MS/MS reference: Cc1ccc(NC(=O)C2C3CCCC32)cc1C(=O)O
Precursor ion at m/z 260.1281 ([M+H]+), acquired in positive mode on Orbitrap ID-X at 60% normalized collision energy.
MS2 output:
masses = { 41.0384, 53.0384, 55.0176, 55.0540, 65.0383, 67.0539, 77.0383, 79.0539, 81.0695, 91.0539, 93.0569, 95.0488, 104.0491, 106.0648, 108.0804, 109.0279, 109.0645, 132.0441, 134.0598, 150.0545 };
heights = { 2, 9, 8, 6, 2, 5, 4, 63, 100, 5, 8, 6, 18, 12, 8, 4, 54, 23, 2, 3 };
